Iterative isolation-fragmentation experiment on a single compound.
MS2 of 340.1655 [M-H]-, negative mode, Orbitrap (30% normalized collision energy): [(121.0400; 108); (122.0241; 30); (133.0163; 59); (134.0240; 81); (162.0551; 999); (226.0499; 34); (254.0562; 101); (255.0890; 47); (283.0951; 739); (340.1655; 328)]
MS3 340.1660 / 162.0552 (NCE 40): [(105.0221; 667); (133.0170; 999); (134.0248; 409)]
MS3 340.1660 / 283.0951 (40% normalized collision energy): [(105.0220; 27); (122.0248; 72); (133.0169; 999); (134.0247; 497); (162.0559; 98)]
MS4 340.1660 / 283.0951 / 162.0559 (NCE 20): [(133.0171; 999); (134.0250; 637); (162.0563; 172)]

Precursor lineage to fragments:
C19H22N3O3-, minus C10H14N2O gives C9H8NO2-
C19H22N3O3-, minus C4H9 gives C15H13N3O3-, minus C6H5N2O gives C9H8NO2-
{"formula": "C19H23N3O3", "smiles": "CCCCOc1ccc(C=NNC(=O)c2cccnc2)cc1OCC"}
